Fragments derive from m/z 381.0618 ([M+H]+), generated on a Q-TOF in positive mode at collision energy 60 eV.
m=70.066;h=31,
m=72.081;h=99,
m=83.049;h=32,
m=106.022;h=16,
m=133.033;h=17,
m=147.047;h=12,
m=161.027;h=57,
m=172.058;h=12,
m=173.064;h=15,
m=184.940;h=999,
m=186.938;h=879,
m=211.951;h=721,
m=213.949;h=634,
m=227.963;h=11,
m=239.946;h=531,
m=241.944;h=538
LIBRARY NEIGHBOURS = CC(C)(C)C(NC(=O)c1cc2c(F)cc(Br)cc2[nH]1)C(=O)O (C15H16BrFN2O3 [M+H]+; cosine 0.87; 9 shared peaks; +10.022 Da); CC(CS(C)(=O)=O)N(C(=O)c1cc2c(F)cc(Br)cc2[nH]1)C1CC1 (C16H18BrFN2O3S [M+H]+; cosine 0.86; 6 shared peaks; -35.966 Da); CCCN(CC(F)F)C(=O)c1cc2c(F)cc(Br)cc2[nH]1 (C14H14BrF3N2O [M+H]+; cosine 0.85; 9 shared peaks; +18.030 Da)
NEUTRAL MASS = 380.0536
FORMULA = C17H18BrFN2O2
RDBE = 9
GROUPS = amide, benzene ring, indole, aryl fluoride, aryl bromide
SMILES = c12cc(Br)cc(F)c1cc(C(=O)N(CC1CCOC1)C1CC1)[nH]2
